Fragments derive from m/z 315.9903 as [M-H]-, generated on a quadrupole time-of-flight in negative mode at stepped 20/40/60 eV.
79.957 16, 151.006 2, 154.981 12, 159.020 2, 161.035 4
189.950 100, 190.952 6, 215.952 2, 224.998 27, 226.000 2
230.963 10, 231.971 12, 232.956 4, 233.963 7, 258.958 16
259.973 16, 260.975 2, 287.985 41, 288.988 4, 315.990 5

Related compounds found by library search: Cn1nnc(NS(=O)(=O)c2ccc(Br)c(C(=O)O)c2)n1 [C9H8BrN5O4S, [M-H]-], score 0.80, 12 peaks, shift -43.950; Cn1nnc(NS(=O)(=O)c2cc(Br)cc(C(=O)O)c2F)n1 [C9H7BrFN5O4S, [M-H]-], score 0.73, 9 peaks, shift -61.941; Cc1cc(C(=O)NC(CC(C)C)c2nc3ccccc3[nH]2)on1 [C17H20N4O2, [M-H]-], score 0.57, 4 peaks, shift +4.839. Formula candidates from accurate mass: C14H4FNO7 (+1.3 ppm), C9H8ClN5O4S (-3.1 ppm), C9H14Cl2FN3S2 (-4.6 ppm), C11H8FNO7S (-9.4 ppm), C11H12NO4PS2 (+9.6 ppm); 74 CHNOPSFCl formulas within 10 ppm. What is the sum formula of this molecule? C9H8ClN5O4S. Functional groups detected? carboxylic acid; sulfonamide; benzene ring; aryl chloride. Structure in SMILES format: Cn1nnc(NS(=O)(=O)c2ccc(C(=O)O)c(Cl)c2)n1. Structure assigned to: 2-chloro-4-[(2-methyl-2H-1,2,3,4-tetrazol-5-yl)sulfamoyl]benzoic acid.
